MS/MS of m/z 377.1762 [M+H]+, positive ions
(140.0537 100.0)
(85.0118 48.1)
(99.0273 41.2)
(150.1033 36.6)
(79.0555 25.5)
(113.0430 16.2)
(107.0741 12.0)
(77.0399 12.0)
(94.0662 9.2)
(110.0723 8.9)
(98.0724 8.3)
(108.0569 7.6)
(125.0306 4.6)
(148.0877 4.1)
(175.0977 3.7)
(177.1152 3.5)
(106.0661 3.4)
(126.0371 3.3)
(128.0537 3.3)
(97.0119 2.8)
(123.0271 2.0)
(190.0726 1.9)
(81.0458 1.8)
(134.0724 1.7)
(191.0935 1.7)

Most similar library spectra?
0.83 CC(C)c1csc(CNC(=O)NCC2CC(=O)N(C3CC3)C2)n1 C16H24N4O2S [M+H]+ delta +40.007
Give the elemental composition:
C17H24N6O2S
Elemental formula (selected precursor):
C17H25N6O2S+
Major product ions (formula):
150.1033 C8H12N3+; 140.0537 C7H10NS+; 110.0723 C5H8N3+
What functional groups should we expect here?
lactam; urea; pyrazole; thiazole
In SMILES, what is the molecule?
CC(C)c1csc(CNC(=O)NC2CCCN(c3ccn(C)n3)C2=O)n1
Instrument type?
Bruker timsTOF Pro 2
Energy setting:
60 eV
Collision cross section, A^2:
179.8
